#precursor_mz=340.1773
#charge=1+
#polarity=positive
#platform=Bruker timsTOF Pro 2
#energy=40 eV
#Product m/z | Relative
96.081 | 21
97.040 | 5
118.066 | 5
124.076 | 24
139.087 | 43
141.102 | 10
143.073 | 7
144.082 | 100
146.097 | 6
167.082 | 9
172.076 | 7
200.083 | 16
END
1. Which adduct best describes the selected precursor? [M+H]+
2. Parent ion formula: C18H22N5O2+
3. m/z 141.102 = C7H13N2O+
4. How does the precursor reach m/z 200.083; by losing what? C7H12N2O
5. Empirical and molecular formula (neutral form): C18H21N5O2
6. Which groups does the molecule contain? amide, lactam, benzene ring, piperidine
7. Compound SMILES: Cc1c(CC(=O)N2CCCC3C(=O)NCC32)nnn1-c1ccccc1
